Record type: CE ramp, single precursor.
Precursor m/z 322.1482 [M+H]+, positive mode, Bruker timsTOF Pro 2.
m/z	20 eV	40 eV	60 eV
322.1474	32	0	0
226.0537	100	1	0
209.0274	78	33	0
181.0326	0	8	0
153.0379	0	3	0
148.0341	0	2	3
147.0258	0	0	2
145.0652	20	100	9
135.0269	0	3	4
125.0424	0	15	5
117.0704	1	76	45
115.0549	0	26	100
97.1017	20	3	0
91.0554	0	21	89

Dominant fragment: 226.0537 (C10H12NO3S+) at low energy, 115.0549 (C9H7+) at high energy.
Q: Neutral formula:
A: C17H23NO3S
Q: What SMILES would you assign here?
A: CCC1(CNC(=O)C2Cc3cc(C)ccc3S2(=O)=O)CCC1
